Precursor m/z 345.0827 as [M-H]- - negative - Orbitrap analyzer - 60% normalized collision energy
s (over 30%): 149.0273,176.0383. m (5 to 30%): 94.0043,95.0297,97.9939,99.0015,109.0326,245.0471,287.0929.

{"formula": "C16H15FN4O2S", "smiles": "CCCOc1cn(-c2ccc(F)cc2)nc1C(=O)Nc1nccs1"}
